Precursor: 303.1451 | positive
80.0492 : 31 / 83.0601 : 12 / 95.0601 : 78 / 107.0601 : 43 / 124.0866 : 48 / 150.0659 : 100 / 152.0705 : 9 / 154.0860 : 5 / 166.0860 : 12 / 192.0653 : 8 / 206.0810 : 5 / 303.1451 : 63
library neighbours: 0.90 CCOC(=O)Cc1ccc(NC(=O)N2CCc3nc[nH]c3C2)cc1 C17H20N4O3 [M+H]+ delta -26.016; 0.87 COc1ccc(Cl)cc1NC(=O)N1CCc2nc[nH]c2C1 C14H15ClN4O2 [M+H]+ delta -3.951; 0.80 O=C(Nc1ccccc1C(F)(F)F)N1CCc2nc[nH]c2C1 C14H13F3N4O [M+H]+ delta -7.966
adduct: [M+H]+
neutral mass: 302.1379
candidate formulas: C15H18N4O3 (-0.2 ppm), C10H19ClN8O (+2.6 ppm), C8H24ClN6O2P (-2.9 ppm), C9H24Cl2N6O (-3.4 ppm); 17 CHNOPSFCl formulas within 5 ppm
formula: C15H18N4O3
rdbe: 9
smiles: c1cc(NC(=O)N2CCc3nc[nH]c3C2)cc(OC)c1OC
name: N-(3,4-DIMETHOXYPHENYL)-1H,4H,5H,6H,7H-IMIDAZO[4,5-C]PYRIDINE-5-CARBOXAMIDE
instrument: Orbitrap ID-X
collision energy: merged NCE 20/30/60
